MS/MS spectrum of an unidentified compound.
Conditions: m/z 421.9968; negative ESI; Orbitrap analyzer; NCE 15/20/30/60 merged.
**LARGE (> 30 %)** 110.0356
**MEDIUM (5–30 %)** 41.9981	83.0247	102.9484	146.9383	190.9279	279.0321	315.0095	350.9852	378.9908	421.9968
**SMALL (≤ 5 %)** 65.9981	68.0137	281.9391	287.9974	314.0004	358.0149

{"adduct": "[M-H]-", "precursor_ion": "C17H11Cl3N5O2-", "fragments": "378.9908 C16H10Cl3N4O-; 110.0356 C4H4N3O-; 41.9981 CNO-", "neutral_losses": "CHNO (isocyanic acid) to 378.9908", "diagnostic_ions": "41.9981 = cyanate", "formula": "C17H12Cl3N5O2", "class": "Benzenoids > Benzene and substituted derivatives > Benzophenones", "name": "Carboxyamidotriazole", "smiles": "NC(=O)c1nnn(Cc2cc(Cl)c(C(=O)c3ccc(Cl)cc3)c(Cl)c2)c1N"}
